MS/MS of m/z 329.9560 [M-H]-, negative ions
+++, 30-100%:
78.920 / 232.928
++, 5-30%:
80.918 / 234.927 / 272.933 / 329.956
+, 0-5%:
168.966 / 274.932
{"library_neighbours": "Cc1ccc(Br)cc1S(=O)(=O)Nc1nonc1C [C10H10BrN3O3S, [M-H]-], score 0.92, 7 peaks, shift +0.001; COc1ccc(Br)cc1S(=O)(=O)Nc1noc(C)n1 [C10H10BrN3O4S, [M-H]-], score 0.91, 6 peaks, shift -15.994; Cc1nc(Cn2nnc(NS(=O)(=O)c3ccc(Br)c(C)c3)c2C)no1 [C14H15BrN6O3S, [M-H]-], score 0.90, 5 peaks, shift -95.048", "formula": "C10H10BrN3O3S", "groups": "sulfonamide, benzene ring, aryl bromide", "smiles": "c1cc(Br)cc(S(=O)(=O)Nc2noc(C)n2)c1C", "name": "5-bromo-2-methyl-N-(5-methyl-1,2,4-oxadiazol-3-yl)benzene-1-sulfonamide", "instrument": "Bruker timsTOF Pro 2", "collision_energy": "20/40/60 eV combined", "ccs": "160.8"}
